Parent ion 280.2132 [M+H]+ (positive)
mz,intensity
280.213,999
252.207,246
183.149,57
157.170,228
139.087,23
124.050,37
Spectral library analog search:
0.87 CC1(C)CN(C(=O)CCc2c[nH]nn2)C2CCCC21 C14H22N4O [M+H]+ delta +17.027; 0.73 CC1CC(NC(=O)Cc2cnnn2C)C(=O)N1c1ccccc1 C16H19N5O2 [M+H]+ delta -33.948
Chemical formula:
C14H25N5O
Which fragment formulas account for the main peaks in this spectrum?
183.149 C10H19N2O+; 157.170 C9H21N2+; 124.050 C5H6N3O+
Which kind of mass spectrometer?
Orbitrap ID-X
Which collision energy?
NCE 15
